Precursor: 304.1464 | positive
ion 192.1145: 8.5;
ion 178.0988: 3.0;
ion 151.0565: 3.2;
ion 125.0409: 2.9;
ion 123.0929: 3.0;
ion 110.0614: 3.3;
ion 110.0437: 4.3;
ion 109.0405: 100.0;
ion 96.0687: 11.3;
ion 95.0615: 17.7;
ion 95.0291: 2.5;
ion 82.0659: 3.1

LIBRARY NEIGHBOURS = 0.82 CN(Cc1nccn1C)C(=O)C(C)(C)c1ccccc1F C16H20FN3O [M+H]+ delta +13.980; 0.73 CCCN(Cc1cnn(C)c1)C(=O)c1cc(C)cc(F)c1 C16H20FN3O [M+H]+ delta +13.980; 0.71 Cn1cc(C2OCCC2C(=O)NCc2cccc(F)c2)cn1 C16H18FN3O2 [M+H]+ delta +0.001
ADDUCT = [M+H]+
NEUTRAL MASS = 303.1383
FORMULA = C16H18FN3O2
FRAGMENTS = 151.0565 C9H8FO+; 82.0659 C5H8N+
RDBE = 9
GROUPS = amide, benzene ring, pyrrolidine, pyrazole, aryl fluoride
NAME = 5-{2-[(4-fluorophenoxy)methyl]pyrrolidine-1-carbonyl}-1-methyl-1H-pyrazole
SMILES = Cn1nccc1C(=O)N1CCCC1COc1ccc(F)cc1
INSTRUMENT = Bruker timsTOF Pro 2
COLLISION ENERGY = 40 eV
CCS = 169.0
